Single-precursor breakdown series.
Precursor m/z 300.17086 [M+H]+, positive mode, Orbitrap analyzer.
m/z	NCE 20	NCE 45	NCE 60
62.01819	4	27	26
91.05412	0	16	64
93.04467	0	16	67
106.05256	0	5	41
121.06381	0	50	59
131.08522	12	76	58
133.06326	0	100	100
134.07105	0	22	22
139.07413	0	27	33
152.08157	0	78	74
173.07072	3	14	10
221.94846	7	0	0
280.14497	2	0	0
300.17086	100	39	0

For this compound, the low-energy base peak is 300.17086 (C17H22N3O2+) and the high-energy base peak is 133.06326 (C7H7N3+).
Q: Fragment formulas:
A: 173.07072 C10H9N2O+; 152.08157 C7H10N3O+; 139.07413 C6H9N3O+; 134.07105 C7H8N3+; 133.06326 C7H7N3+; 131.08522 C10H11+; 106.05256 C6H6N2+; 93.04467 C5H5N2+
Q: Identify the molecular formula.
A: C17H21N3O2
Q: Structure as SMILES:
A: c1cccc(C2CCN(c3cc(COC)ncn3)C2)c1OC
